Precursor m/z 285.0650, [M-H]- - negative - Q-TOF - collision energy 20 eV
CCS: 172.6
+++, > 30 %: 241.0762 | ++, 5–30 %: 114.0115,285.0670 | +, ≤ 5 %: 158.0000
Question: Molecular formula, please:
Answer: C12H15ClN2O4
Question: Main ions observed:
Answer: 241.0762 C11H14ClN2O2-, 114.0115 C5H5ClN-
Question: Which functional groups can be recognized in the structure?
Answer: carboxylic acid; amide; morpholine; aryl chloride
Question: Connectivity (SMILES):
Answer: Cn1cc(Cl)cc1C(=O)N1CCOCC1CC(=O)O
